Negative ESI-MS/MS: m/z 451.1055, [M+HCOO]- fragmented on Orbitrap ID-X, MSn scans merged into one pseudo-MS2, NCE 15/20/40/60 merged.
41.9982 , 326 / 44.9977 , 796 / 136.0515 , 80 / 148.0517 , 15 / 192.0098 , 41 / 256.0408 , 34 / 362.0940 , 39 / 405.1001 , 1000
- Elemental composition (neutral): C19H17F3N4OS
- Major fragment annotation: 405.1001 C19H16F3N4OS-; 362.0940 C18H15F3N3S-; 136.0515 C6H6N3O-; 41.9982 CNO-
- Structural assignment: NC(=O)c1cnccc1N1CCC(c2nc3cc(C(F)(F)F)ccc3s2)CC1
